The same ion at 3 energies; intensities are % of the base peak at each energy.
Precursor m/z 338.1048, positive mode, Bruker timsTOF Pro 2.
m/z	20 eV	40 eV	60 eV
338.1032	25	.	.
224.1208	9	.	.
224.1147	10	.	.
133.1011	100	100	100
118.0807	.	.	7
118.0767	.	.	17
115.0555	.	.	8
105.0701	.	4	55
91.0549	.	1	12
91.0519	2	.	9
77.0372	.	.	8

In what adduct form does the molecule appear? [M+Na]+. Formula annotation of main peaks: 133.1011 C10H13+, 118.0767 C9H10+, 105.0701 C8H9+, 91.0549 C7H7+. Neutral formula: C15H17N5OS. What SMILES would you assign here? Cc1cc(C)c(CSc2nnc(Cn3cncn3)o2)c(C)c1.
